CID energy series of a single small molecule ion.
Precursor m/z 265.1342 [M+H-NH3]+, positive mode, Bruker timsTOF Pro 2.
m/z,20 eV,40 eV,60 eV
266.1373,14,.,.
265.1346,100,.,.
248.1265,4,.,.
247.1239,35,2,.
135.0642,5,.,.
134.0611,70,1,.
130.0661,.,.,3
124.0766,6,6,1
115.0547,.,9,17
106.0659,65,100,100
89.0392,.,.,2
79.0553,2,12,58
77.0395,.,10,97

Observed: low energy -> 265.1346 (C17H17N2O+) base peak; high energy -> 106.0659 (C7H8N+) base peak.
1. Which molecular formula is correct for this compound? C17H19N3O
2. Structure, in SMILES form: n1cc(C)cc(C)c1C(=O)NC1Cc2ccccc2C1N
